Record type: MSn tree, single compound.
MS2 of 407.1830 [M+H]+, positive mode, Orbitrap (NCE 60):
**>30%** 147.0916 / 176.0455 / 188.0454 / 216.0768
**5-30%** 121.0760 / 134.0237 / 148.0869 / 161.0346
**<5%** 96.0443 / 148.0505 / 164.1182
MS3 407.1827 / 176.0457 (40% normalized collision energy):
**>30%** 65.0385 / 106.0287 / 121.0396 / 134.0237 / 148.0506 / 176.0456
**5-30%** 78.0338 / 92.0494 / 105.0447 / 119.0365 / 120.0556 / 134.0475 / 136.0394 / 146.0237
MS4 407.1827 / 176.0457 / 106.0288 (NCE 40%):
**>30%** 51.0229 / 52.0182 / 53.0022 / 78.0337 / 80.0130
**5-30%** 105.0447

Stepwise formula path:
C21H23N6O3+, minus C13H17N3O gives C8H6N3O2+, minus C2H2N2O gives C6H4NO+
Give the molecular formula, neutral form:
C21H22N6O3
Which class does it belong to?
Diazinanes / Piperazines
Q: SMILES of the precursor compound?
O=C(CCCn1ncn2c(cc3occc32)c1=O)N1CCN(c2ccccn2)CC1
Substance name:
7-{4-OXO-4-[4-(2-PYRIDYL)PIPERAZINO]BUTYL}FURO[2',3':4,5]PYRROLO[1,2-D][1,2,4]TRIAZIN-8(7H)-ONE
